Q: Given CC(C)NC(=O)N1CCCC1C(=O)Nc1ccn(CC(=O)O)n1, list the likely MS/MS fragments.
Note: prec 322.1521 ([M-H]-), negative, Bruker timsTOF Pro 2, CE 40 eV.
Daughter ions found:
193.1098 100 C9H13N4O-
96.0572 51 C4H6N3-
113.0718 46 C5H9N2O-
81.0341 29 C5H5O-
153.0670 20 C7H9N2O2-
165.0784 11 C7H9N4O-
138.0674 4 C6H8N3O-
108.0209 3 C4H2N3O-
191.0942 3 C9H11N4O-
Ion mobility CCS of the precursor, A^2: 170.9
